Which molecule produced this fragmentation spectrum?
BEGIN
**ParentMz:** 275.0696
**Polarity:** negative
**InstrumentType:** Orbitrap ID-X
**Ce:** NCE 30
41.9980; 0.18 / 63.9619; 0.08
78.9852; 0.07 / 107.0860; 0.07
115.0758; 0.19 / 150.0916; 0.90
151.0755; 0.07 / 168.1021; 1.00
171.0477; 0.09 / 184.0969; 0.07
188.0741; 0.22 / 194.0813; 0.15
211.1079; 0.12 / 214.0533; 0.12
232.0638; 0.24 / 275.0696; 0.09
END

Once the [M-H]- adduct is accounted for, M = 275.0696 + 1.0073 = 276.0769 Da.
Searched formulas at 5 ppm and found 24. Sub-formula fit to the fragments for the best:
C12H13N4O2P -2.7 ppm, 50%
C8H18F2N2O2S2 -3.3 ppm, 40%
C13H13ClN4O -3.3 ppm, 39%
C10H13FN2O6 +4.0 ppm, 44%
C10H16N2O5S -4.0 ppm, 100%
Assigning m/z 188.0741 as C8H14NO2S- works for C10H16N2O5S; the same peak has no subformula in C12H13N4O2P.
Best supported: C10H16N2O5S, mass error -4.0 ppm, RDBE 4.
MS2 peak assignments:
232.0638 C9H14NO4S-, loss of isocyanic acid (CHNO)
188.0741 C8H14NO2S-, loss of C2HNO3
168.1021 C9H14NO2-, loss of CHNO3S
150.0916 C9H12NO-, loss of CH3NO4S
115.0758 C6H11O2-, loss of C4H4N2O3S
Likely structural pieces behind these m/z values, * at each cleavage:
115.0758 *C(*)CCCCC(=O)O
Which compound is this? Biotin sulfone, C10H16N2O5S, SMILES O=C(O)CCCCC1C2NC(=O)NC2CS1(=O)=O.
The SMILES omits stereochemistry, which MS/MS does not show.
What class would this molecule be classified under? Organoheterocyclic compounds / Biotin and derivatives
